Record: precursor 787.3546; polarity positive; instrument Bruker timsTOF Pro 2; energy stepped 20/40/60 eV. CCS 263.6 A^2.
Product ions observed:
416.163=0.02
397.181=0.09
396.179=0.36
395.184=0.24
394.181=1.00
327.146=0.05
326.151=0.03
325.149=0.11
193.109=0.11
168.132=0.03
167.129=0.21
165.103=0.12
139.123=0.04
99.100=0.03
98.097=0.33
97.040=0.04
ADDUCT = [2M+H]+
FORMULA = C19H25ClFN5O
GROUPS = urea, benzene ring, piperidine, aryl fluoride, aryl chloride
SMILES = CC(C)(CNC(=O)N1CCC(Cn2ccnn2)CC1)c1ccc(F)cc1Cl
NAME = N-[2-(2-chloro-4-fluorophenyl)-2-methylpropyl]-4-[(1H-1,2,3-triazol-1-yl)methyl]piperidine-1-carboxamide
